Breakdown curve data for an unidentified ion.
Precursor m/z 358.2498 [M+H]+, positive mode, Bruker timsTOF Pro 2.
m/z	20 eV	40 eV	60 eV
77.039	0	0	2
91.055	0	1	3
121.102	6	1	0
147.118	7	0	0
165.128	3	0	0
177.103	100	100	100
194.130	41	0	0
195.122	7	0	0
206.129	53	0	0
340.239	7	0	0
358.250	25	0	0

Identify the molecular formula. C21H31N3O2
Molecular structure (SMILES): O=C(c1cc(C2CCCCC2)n[nH]1)N1CC2(CCC2)C1C1CCOCC1
Compound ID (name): 2-(3-cyclohexyl-1H-pyrazole-5-carbonyl)-1-(oxan-4-yl)-2-azaspiro[3.3]heptane
